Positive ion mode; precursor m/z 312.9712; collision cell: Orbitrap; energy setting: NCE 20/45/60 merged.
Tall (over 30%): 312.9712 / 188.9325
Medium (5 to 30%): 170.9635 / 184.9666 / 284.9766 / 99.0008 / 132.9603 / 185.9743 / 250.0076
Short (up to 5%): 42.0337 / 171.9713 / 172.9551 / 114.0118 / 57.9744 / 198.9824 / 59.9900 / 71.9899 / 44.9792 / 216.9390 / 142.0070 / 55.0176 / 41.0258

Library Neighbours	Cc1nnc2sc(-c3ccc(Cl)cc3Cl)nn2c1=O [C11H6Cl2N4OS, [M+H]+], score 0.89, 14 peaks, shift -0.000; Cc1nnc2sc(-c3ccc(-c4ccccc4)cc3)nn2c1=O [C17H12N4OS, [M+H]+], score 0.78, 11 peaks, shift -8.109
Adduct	[M+H]+
Neutral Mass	311.9639
Candidate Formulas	C11H6Cl2N4OS (0.0 ppm), C10H6ClN4O2PS (+0.5 ppm), C6H9Cl2F2N2O4P (-1.9 ppm), C10H4ClF3O6 (-3.0 ppm); 32 CHNOPSFCl formulas within 5 ppm
Formula	C11H6Cl2N4OS
Smiles	Cc1nnc2sc(-c3ccc(Cl)c(Cl)c3)nn2c1=O
